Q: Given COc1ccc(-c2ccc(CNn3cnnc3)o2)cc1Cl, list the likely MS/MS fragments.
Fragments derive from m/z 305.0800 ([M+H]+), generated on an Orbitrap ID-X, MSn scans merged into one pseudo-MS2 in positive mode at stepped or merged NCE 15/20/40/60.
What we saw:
# BIG PEAKS (>30%)
136.0074	179.0258	236.0473
# MID-SIZE PEAKS (5-30%)
75.0228	101.0385	129.0335	129.0446	130.0651	158.0600	164.0023	173.0836	208.0524
# SMALL PEAKS (<5%)
51.0229	115.0542	119.0491	143.0491
